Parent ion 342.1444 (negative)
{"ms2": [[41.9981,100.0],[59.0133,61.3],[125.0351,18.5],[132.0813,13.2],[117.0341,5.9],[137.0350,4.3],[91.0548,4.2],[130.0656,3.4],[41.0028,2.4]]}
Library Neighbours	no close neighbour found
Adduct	[M-H]-
Formula	C18H21N3O4
Diagnostic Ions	41.9981 = cyanate
Smiles	Cc1[nH]c(=O)[nH]c(=O)c1CCC(=O)N1CCOCC1c1ccccc1
Instrument	Orbitrap ID-X
Collision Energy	60% (normalized)
